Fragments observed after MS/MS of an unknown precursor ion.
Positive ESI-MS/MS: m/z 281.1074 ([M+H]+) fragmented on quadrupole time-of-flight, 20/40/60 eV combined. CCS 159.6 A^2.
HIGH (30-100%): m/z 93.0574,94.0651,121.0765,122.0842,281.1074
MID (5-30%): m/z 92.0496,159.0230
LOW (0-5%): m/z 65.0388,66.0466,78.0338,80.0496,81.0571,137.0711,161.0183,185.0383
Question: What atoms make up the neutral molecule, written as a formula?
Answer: C12H16N4O2S
Question: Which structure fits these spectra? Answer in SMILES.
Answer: CCn1cc(S(=O)(=O)N(C)c2cccc(C)n2)cn1
